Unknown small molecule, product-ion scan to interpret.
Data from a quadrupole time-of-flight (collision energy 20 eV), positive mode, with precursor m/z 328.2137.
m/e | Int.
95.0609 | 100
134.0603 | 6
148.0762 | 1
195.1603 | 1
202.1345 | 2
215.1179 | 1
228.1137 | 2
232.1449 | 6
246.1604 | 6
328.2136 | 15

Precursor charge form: [M+H]+. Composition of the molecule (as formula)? C18H25N5O. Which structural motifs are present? amide; tertiary amine; aniline nitrogen; benzene ring; pyrazole. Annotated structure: C1CN(C(=O)c2ccccc2NC)CCCN1Cc1cnn(C)c1.
